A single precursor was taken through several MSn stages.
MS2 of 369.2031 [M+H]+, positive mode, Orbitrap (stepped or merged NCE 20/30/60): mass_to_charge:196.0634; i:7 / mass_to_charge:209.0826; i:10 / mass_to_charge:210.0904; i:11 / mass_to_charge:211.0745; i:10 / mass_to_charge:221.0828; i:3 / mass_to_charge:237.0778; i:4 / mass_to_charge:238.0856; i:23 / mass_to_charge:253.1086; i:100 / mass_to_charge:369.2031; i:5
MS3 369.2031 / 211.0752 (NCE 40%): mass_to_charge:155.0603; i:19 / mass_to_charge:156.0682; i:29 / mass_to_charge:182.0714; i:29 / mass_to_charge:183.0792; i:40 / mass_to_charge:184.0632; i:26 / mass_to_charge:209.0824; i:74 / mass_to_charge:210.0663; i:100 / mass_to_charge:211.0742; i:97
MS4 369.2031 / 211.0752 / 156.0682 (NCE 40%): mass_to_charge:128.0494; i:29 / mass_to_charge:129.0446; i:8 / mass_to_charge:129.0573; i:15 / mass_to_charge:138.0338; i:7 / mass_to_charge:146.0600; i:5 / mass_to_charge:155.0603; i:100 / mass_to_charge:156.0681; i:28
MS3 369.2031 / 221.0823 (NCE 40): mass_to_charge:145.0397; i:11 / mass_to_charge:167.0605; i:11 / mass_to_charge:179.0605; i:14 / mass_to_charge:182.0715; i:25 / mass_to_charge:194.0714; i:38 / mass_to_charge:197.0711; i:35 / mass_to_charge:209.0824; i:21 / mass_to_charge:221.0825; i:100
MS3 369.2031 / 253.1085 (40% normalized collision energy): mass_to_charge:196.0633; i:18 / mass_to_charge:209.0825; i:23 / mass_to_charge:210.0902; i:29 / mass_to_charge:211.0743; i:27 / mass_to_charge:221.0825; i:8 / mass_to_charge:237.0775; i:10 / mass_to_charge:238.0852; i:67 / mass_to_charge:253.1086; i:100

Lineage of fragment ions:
C19H25N6O2+, minus C6H16N2O2 gives C13H9N4+
C19H25N6O2+, minus C5H12N2O gives C14H13N4O+
Formula: C19H24N6O2
Class: Pyrrolotriazines / Pyrrolo2,1-f1,2,4triazines
Smiles: c1cn2ncnc(Nc3cccc(OC)c3)c2c1CN1CCC(N)C(O)C1
